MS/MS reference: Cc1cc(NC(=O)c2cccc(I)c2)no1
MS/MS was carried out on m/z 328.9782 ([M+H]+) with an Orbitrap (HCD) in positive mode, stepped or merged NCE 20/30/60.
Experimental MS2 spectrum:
76.0308;60
91.0544;43
94.0415;125
220.9472;216
230.9305;1000
286.9684;59
310.9700;52
328.9785;283
